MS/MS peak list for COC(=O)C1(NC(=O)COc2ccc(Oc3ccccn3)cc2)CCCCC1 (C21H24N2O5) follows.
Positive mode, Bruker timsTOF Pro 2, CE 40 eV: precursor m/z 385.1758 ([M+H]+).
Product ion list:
mz 200.071 intensity 100 "C12H10NO2+"
mz 110.097 intensity 82 "C7H12N+"
mz 188.071 intensity 40 "C11H10NO2+"
mz 325.155 intensity 28 "C19H21N2O3+"
mz 98.097 intensity 24 "C6H12N+"
mz 81.070 intensity 19 "C6H9+"
mz 170.061 intensity 15 "C11H8NO+"
mz 172.076 intensity 15 "C11H10NO+"
mz 245.092 intensity 10 "C13H13N2O3+"
mz 142.123 intensity 10 "C8H16NO+"
mz 187.063 intensity 5 "C11H9NO2+"
mz 228.066 intensity 4 "C13H10NO3+"
mz 297.160 intensity 4 "C18H21N2O2+"
mz 186.055 intensity 3 "C11H8NO2+"
Collision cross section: 185.2
